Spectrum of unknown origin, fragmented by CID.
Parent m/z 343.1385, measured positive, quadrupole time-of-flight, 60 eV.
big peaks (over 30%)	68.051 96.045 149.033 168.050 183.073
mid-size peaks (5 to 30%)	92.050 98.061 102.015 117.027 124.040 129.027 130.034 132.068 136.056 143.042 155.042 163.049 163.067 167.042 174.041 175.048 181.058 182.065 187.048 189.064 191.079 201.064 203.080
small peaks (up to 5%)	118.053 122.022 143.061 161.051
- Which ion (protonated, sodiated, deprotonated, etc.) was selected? [M+H]+
- What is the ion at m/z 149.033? C5H4F3N2+
- Which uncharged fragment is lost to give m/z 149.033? C10H14N2O2
- Deduce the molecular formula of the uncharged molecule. C15H17F3N4O2
- Hydrogen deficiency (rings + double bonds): 8
- Detected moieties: amide; piperidine; imidazole; trifluoromethyl
- Molecular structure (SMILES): Cc1nc(C)c(C(=O)N2CCCC(c3ncc(C(F)(F)F)[nH]3)C2)o1
